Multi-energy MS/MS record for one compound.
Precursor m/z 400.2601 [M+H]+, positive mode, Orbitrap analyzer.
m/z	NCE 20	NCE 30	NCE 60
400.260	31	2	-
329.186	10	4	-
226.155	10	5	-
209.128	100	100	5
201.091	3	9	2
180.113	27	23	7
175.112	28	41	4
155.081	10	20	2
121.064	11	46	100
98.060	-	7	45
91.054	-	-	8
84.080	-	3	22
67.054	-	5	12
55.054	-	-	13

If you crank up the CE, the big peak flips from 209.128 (C11H17N2O2+) to 121.064 (C8H9O+).
Question: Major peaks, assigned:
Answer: 329.186 C19H25N2O3+; 209.128 C11H17N2O2+; 180.113 C9H14N3O+; 175.112 C12H15O+; 155.081 C7H11N2O2+; 121.064 C8H9O+; 98.060 C5H8NO+; 84.080 C5H10N+
Question: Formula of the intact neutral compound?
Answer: C23H33N3O3
Question: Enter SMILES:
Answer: c1cc(CC(NC(=O)C2CCCN(C(=O)N3CCCC3)C2)C2CC2)cc(OC)c1
